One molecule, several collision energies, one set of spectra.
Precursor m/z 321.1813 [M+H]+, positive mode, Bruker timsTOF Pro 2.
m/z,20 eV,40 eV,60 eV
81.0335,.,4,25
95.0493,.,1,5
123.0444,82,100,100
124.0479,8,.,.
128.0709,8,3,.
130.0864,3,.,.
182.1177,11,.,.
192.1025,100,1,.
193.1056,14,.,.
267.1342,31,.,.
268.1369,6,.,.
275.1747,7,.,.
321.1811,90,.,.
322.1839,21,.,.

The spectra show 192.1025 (C11H14NO2+) as the strongest signal at low energy, with 123.0444 (C7H7O2+) taking its place at high energy.
Q: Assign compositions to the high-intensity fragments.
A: 267.1342 C13H19N2O4+; 192.1025 C11H14NO2+; 182.1177 C10H16NO2+; 123.0444 C7H7O2+; 81.0335 C5H5O+
Q: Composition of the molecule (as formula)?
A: C17H24N2O4
Q: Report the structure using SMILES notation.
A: Cc1cc(C(=O)NC2CC(N(CC(=O)O)CC3CC3)C2)c(C)o1
